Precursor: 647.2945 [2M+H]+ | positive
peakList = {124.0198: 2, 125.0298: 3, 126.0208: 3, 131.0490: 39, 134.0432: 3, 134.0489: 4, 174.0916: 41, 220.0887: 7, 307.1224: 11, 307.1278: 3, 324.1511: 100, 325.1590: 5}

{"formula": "C19H18FN3O", "smiles": "N#Cc1cc(CN2CCNC(=O)CC2c2ccccc2)ccc1F", "instrument": "Bruker timsTOF Pro 2", "collision_energy": "stepped 20/40/60 eV", "ccs": "243.0"}
